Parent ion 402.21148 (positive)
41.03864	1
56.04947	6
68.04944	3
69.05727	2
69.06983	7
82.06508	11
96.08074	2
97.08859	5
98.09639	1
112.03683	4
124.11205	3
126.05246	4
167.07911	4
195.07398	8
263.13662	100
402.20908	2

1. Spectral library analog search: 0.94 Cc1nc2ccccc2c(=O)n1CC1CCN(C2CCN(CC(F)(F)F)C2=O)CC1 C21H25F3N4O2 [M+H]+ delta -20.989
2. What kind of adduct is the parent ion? [M+H]+
3. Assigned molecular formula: C18H26F3N5O2
4. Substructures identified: lactam, methoxy, tertiary amine, piperidine, trifluoromethyl
5. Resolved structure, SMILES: COc1nccnc1N(C)CC1CCN(C2CCN(CC(F)(F)F)C2=O)CC1
6. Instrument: Orbitrap ID-X, MSn scans merged into one pseudo-MS2
7. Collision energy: merged NCE 15/20/40/60
